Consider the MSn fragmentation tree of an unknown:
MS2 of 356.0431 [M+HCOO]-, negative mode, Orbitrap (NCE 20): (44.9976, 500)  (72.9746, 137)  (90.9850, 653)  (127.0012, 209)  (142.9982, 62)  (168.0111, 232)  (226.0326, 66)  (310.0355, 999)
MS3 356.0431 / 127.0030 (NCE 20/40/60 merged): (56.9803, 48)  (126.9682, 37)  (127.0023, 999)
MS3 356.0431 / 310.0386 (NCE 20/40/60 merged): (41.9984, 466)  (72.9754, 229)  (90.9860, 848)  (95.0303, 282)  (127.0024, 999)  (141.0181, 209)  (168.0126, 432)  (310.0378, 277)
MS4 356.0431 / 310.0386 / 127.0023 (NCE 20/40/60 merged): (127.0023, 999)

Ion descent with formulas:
C15H15FNO4S2-, minus CH2O2 gives C14H13FNO2S2-, minus C8H9NO2S gives C6H4FS-
FORMULA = C14H14FNO2S2
SMILES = O=C(CSc1ccc(F)cc1)NCC(O)c1ccsc1
